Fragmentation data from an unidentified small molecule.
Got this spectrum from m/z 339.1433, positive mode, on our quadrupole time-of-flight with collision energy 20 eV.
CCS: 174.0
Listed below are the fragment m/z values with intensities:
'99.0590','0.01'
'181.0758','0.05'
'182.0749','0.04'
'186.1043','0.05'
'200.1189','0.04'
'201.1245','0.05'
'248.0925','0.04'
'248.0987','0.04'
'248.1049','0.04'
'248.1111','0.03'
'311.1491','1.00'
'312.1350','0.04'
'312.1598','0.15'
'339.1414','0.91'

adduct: [M+H]+
precursor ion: C16H18F3N4O+
formula: C16H17F3N4O
smiles: FC(F)(F)CN1CCN(Cc2nc(C)c3ccccc3n2)CC1=O
